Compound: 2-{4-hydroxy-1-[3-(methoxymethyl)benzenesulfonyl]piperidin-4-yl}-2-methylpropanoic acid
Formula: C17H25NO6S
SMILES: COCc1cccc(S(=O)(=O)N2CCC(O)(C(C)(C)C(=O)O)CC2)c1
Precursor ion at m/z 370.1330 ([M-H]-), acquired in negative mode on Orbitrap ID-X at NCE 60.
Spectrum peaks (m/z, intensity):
LOW (0-5%): 200.0380 63.9619. MID (5-30%): 185.0271 69.0341. HIGH (30-100%): 87.0446.
